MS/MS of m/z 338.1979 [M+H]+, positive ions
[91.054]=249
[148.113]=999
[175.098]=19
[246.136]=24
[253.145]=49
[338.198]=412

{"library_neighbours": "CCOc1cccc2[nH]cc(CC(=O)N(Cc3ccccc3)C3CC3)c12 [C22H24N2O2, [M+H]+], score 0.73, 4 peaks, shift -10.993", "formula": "C19H23N5O", "precursor_ion": "C19H24N5O+", "fragments": "148.113 C10H14N+, 91.054 C7H7+", "diagnostic_ions": "91.054 = benzyl/tropylium", "smiles": "Cc1nn(C)c2ncc(NC(=O)C(C)N(C)Cc3ccccc3)cc12", "instrument": "Bruker timsTOF Pro 2", "collision_energy": "20 eV", "ccs": "191.5"}
